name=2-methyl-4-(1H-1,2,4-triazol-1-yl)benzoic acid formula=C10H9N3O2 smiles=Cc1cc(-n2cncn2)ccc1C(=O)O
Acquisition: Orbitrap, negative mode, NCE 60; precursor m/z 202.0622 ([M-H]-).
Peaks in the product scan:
41.014(3)
68.025(100) = C2H2N3-
130.053(15)
131.061(9)
157.064(4) = C9H7N3-
